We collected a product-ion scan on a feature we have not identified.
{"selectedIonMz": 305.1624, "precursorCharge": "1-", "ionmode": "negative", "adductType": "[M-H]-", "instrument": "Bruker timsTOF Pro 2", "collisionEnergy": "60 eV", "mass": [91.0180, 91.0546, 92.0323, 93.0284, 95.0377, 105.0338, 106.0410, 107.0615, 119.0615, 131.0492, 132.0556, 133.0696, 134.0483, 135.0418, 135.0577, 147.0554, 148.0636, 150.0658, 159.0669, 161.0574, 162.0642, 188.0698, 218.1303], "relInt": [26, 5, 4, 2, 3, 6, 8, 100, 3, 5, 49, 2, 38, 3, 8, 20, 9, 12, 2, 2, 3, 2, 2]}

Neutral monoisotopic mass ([M-H]-): 305.1624 + 1.0073 = 306.1697 Da
Got 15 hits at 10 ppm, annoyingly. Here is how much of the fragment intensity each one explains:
C15H22N4O3 +1.6 ppm, 95%
C12H23FN4O4 -2.1 ppm, 57%
C9H23N8O2P +5.0 ppm, 73%
C13H19FN8 -6.5 ppm, 81%
C13H21F3N4O +9.6 ppm, 72%
In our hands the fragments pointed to C15H22N4O3: +1.6 ppm, RDBE 7.
Breaking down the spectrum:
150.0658 C7H8N3O-, loss of C8H13NO2
147.0554 C8H7N2O-, loss of C7H14N2O2
134.0483 C7H6N2O-, loss of C8H15N2O2
132.0556 C7H6N3-, loss of C8H15NO3
107.0615 C6H7N2-, loss of C9H14N2O3
Best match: CC1Cc2c(C(=O)N3CC(=O)NC(C)(C)C3)n[nH]c2C(C)O1 [C15H22N4O3]
